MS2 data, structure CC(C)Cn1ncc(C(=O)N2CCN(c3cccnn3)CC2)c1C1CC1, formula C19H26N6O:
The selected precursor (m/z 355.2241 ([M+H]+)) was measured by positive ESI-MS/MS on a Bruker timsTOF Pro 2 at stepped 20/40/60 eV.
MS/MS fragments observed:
191.1190 (Intensität 999) C11H15N2O+
107.0612 (Intensität 267) C6H7N2+
135.0563 (Intensität 167) C7H7N2O+
163.1238 (Intensität 151) C10H15N2+
80.0502 (Intensität 111) C5H6N+
355.2248 (Intensität 105) C19H27N6O+
Ion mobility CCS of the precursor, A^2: 188.3
